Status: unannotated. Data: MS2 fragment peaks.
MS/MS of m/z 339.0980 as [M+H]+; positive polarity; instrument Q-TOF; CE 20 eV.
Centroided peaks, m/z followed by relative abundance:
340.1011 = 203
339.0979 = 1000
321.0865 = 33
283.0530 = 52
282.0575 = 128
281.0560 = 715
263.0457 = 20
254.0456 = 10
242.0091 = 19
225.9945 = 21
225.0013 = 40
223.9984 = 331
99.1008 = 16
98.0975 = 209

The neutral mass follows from [M+H]+ as 339.0980 - 1.0073 = 338.0907 Da.
There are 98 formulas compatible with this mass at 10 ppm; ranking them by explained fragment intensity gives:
C11H14N8O3S -0.7 ppm, 74%
C18H14N2O5 +1.3 ppm, 74%
C16H16F2N2O2S +2.0 ppm, 74%
The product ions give C16H16F2N2O2S and C18H14N2O5 the same support; formula: C16H16F2N2O2S (+2.0 ppm, RDBE 9).
Major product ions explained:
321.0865 C16H15F2N2OS+, loss of water (H2O)
283.0530 C15H11N2O2S+, loss of CH6F2
281.0560 C13H11F2N2OS+, loss of C3H6O
223.9984 C10H4F2NOS+, loss of C6H13NO
98.0975 C6H12N+, loss of C10H5F2NO2S
Matched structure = 4-[2-(2,6-difluorophenyl)-1,3-thiazole-4-carbonyl]-2,6-dimethylmorpholine, C16H16F2N2O2S, CC1CN(C(=O)c2csc(-c3c(F)cccc3F)n2)CC(C)O1
